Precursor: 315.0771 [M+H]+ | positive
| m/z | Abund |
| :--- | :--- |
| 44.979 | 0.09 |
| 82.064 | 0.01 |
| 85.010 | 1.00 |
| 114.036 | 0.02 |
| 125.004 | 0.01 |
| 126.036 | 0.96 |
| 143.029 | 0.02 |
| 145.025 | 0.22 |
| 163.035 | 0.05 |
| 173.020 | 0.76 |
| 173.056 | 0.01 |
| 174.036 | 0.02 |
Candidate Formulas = C14H13F3N2OS (-0.8 ppm), C13H16Cl2N4O (-0.9 ppm), C10H12FN6O3P (+1.8 ppm), C11H11F5N2O3 (+2.7 ppm), C7H10F4N8S (+4.1 ppm); 37 CHNOPSFCl formulas within 5 ppm
Formula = C14H13F3N2OS
Groups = amide, benzene ring, thiazole, trifluoromethyl
Smiles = c1(C)nc(CCNC(=O)c2ccc(C(F)(F)F)cc2)cs1
Instrument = Orbitrap ID-X
Collision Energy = 60% (normalized)
